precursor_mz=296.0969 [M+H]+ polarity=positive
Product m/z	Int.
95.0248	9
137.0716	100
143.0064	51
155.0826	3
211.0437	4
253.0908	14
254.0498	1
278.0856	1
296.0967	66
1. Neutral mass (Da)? 295.0888
2. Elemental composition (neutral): C14H15ClFN3O
3. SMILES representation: CC(C)n1cnc(C(=O)NCc2ccc(Cl)cc2F)c1
4. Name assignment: N-[(4-chloro-2-fluorophenyl)methyl]-1-(propan-2-yl)-1H-imidazole-4-carboxamide
5. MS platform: Bruker timsTOF Pro 2
6. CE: 20 eV
7. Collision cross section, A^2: 174.4
